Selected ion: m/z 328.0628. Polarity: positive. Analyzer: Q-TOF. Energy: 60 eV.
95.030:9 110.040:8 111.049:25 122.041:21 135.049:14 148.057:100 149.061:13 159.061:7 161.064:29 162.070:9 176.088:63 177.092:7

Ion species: [M+H]+. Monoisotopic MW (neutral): 327.0552. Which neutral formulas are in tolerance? C12H20Cl2NO3P (-0.8 ppm), C12H13F4NO3S (+0.9 ppm), C16H11FN3O2P (-5.4 ppm); 79 CHNOPSFCl formulas within 10 ppm. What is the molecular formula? C12H13F4NO3S. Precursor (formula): C12H14F4NO3S+. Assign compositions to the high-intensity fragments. 159.061 C11H8F+, 110.040 C6H5FN+. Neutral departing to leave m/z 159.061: CH6F3NO3S. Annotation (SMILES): O=S(=O)(c1cc(F)ccc1NCC1(O)CCC1)C(F)(F)F.
